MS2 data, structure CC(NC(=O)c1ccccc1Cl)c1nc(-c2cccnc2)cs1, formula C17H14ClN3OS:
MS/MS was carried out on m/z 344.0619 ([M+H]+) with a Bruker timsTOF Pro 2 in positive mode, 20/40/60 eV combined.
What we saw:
SMALL PEAKS: 204.0595 [C10H10N3S+]
MID-SIZE PEAKS: 104.0499 [C7H6N+],136.0222,138.9952 [C7H4ClO+],163.0330 [C8H7N2S+]
BIG PEAKS: 189.0488 [C10H9N2S+],190.0457,344.0634 [C17H15ClN3OS+]
